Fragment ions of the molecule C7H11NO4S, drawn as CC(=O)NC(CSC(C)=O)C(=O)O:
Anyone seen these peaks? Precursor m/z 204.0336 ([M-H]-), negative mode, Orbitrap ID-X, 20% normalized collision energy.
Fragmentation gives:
59.013 ; intensité 8 C2H3O2- / 74.991 ; intensité 100 C2H3OS- / 84.045 ; intensité 2 C4H6NO- / 100.022 ; intensité 7 C4H6NS- / 110.025 ; intensité 2 C5H4NO2- / 162.023 ; intensité 9 C5H8NO3S-
